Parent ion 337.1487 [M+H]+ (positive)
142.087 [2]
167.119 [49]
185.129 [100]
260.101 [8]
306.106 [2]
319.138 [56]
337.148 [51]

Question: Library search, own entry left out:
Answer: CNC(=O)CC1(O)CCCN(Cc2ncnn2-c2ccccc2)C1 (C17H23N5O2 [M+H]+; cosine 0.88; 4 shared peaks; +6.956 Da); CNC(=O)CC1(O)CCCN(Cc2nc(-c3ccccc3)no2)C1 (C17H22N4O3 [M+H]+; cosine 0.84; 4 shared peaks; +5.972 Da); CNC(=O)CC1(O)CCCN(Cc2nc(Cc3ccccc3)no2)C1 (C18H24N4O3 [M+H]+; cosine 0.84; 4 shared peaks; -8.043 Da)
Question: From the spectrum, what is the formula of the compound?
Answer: C13H19F3N4O3
Question: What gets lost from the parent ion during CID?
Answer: H2O (water) to 319.138
Question: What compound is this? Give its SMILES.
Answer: CNC(=O)CC1(O)CCCN(Cc2nc(CC(F)(F)F)no2)C1
Question: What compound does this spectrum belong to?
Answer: 2-(3-hydroxy-1-{[3-(2,2,2-trifluoroethyl)-1,2,4-oxadiazol-5-yl]methyl}piperidin-3-yl)-N-methylacetamide
Question: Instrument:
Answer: Bruker timsTOF Pro 2
Question: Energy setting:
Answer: 20 eV
Question: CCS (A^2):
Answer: 170.1
